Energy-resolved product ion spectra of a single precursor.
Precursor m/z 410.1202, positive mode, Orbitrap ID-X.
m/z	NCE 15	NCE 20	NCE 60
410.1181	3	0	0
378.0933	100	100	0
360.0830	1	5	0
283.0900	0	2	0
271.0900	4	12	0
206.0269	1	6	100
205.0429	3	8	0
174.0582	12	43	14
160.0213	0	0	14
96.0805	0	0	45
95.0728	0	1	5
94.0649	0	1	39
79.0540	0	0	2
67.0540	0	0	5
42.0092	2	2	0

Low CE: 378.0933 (C17H20N3O3S2+) most intense. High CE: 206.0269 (C10H8NO2S+) most intense.
- Adduct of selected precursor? [M+H]+
- Determine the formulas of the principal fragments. 378.0933 C17H20N3O3S2+; 271.0900 C15H15N2OS+; 206.0269 C10H8NO2S+; 174.0582 C7H12NO2S+; 160.0213 C9H6NS+; 96.0805 C6H10N+; 94.0649 C6H8N+
- Which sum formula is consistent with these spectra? C18H23N3O4S2
- Compound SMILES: c1ccc(-c2nc(C(=O)NCC3(OC)CCN(S(C)(=O)=O)CC3)cs2)cc1
